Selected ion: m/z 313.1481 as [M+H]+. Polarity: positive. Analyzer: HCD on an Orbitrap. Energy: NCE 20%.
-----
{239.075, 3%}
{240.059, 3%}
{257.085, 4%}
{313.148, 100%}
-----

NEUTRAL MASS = 312.1405
FORMULA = C16H22ClFN2O
FRAGMENTS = 257.085 C12H15ClFN2O+; 240.059 C12H12ClFNO+; 239.075 C12H13ClFN2+
SMILES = CC(C)(C)NC(=O)C1CCN(Cc2c(F)cccc2Cl)C1
